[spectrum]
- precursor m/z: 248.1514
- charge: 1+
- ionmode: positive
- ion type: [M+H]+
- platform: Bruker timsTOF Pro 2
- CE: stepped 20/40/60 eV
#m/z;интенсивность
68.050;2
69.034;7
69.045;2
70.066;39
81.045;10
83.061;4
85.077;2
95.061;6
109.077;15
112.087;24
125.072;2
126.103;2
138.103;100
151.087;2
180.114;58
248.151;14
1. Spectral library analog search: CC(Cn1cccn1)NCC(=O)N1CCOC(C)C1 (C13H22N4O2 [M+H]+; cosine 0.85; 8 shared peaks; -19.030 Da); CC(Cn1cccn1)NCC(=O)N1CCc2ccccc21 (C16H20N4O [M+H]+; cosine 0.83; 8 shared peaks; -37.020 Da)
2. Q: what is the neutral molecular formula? C12H17N5O
3. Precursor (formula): C12H18N5O+
4. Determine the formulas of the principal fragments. 180.114 C9H14N3O+; 138.103 C7H12N3+; 112.087 C5H10N3+; 109.077 C6H9N2+; 95.061 C5H7N2+; 83.061 C4H7N2+; 81.045 C4H5N2+; 70.066 C4H8N+
5. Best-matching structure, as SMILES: c1(C2CC2)nc(CNC(C)Cn2cccn2)no1
